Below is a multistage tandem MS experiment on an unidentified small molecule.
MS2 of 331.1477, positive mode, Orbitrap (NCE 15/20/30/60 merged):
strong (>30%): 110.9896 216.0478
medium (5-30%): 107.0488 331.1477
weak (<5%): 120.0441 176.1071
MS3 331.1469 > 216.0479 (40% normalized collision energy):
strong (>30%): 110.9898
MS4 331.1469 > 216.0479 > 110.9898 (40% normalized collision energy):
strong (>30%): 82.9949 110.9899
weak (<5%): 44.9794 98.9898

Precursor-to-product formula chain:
C18H23N2O2S+ -(C6H13NO)-> C12H10NOS+ -(C7H7N)-> C5H3OS+
1. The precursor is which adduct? [M+H]+
2. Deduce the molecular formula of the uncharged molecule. C18H22N2O2S
3. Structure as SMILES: CC1CN(Cc2ccc(NC(=O)c3cccs3)cc2)CC(C)O1
